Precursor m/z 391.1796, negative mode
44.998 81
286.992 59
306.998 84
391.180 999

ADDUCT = [M+Cl]-
NEUTRAL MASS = 356.2100
CANDIDATE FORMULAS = C13H30ClFN6O2 (-0.2 ppm), C21H28N2O3 (+0.6 ppm), C16H31F3N2OS (-2.0 ppm); 21 CHNOPSFCl formulas within 5 ppm
FORMULA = C21H28N2O3
SMILES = CC1(C)CCC(NC(=O)C2CC23CCOc2ccccc23)(C(N)=O)CC1
INSTRUMENT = Orbitrap ID-X
COLLISION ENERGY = 15% (normalized)
